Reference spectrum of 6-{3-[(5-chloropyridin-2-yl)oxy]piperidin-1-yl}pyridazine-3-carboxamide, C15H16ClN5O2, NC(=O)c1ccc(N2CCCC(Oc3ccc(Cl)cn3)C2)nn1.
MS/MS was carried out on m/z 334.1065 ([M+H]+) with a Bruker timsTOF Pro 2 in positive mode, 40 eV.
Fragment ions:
120.056	5	C6H6N3+
151.062	35	C6H7N4O+
160.078	4
162.103	7	C9H12N3+
163.062	3	C7H7N4O+
177.077	30	C8H9N4O+
188.082	3	C10H10N3O+
205.109	100	C10H13N4O+
Ion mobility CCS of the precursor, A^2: 175.4
